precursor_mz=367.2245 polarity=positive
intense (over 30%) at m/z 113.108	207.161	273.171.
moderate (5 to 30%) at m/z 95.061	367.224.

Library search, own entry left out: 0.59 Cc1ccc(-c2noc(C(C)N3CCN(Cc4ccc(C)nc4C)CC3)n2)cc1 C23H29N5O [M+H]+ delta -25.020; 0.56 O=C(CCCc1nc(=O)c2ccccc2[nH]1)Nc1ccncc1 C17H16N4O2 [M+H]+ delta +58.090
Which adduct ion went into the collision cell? [M+H]+
Formula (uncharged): C20H26N6O
Elemental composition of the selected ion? C20H27N6O+
Top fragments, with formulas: 273.171 C15H21N4O+; 207.161 C11H19N4+; 113.108 C6H13N2+; 95.061 C5H7N2+
Structure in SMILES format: Cc1ccc(-c2noc(C(C)N3CCN(Cc4c[nH]nc4C)CC3)n2)cc1
Instrument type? Bruker timsTOF Pro 2
Collision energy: 20 eV
Collision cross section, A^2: 193.4
